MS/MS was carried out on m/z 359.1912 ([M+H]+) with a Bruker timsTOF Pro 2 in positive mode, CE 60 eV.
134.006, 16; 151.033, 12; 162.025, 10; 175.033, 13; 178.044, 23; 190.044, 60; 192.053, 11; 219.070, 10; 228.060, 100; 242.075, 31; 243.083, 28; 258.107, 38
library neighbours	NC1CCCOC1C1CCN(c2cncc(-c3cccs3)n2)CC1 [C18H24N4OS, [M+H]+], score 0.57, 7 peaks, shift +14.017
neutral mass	358.1827
candidate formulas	C19H26N4OS (+3.3 ppm), C11H22F4N8O (-3.8 ppm), C15H31FO6S (+3.9 ppm), C16H30N4OS2 (-6.1 ppm); 56 CHNOPSFCl formulas within 10 ppm
formula	C19H26N4OS
rdbe	9
smiles	CC(C)CC(=O)NC1CN(c2cc(-c3cccs3)ncn2)CC1(C)C
name	N-{4,4-dimethyl-1-[6-(thiophen-2-yl)pyrimidin-4-yl]pyrrolidin-3-yl}-3-methylbutanamide
